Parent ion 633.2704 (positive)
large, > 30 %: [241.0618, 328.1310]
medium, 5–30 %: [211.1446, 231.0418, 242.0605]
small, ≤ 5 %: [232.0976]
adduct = [2M+Na]+
formula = C12H23N3O4S
fragments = 241.0618 C8H14N2NaO3S+; 211.1446 C11H19N2O2+
smiles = CS(=O)(=O)NCC1CCCCN1C(=O)N1CCOCC1
instrument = Bruker timsTOF Pro 2
collision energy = 60 eV
ccs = 238.5
